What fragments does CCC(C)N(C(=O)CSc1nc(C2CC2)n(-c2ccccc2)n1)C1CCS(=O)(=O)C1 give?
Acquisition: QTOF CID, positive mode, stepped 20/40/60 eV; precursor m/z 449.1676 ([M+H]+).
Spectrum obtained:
{449.1684, 100} [C21H29N4O3S2+]  {258.0702, 92} [C13H12N3OS+]  {230.0753, 63} [C12H12N3S+]  {163.0330, 14}  {202.0438, 10} [C10H8N3S+]  {119.0607, 8}  {260.0679, 7}  {393.1049, 7} [C17H21N4O3S2+]
{148.0218, 6}  {144.0812, 5}  {134.0190, 5}  {135.0267, 5}  {91.0542, 5}  {136.0222, 4} [C7H6NS+]  {216.0596, 4} [C11H10N3S+]  {131.0608, 4}
